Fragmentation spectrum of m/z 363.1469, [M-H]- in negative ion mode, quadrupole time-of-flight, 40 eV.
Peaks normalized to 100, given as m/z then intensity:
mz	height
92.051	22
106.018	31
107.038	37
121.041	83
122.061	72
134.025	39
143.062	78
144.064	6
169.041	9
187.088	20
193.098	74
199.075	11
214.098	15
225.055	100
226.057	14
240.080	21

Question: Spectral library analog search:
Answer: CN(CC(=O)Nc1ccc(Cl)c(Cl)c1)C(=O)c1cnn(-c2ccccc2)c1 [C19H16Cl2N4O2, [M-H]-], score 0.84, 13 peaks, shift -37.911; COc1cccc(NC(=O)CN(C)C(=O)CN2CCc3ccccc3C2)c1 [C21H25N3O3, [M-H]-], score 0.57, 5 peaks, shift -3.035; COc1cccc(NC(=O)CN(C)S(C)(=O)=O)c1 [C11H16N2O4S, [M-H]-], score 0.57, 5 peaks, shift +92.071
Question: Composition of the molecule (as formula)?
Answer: C20H20N4O3
Question: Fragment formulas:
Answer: 193.098 C10H13N2O2-; 143.062 C9H7N2-; 134.025 C7H4NO2-; 122.061 C7H8NO-; 121.041 C6H5N2O-
Question: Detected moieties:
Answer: amide, methoxy, benzene ring, pyrazole
Question: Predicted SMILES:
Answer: COc1cccc(NC(=O)CN(C)C(=O)c2cnn(-c3ccccc3)c2)c1
